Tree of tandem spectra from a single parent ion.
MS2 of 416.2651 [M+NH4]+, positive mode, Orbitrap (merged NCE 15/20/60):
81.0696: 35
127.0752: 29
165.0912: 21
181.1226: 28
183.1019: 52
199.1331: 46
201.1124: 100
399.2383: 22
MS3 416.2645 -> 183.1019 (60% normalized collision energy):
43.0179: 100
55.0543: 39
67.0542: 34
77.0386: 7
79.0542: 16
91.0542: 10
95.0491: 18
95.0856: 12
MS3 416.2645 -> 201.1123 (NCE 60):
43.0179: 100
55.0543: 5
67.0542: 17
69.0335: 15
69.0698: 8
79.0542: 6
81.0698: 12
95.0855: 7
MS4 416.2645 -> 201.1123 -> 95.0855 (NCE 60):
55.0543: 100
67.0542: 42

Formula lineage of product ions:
C21H38NO7+ -(C11H23NO4)-> C10H15O3+
C21H38NO7+ -(C11H21NO3)-> C10H17O4+ -(C3H6O4)-> C7H11+
Formula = C21H34O7
Smiles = O=C(C)CC1CCC(C(C)C(=O)OC(CC)CC2CCC(C(C)C(=O)O)O2)O1
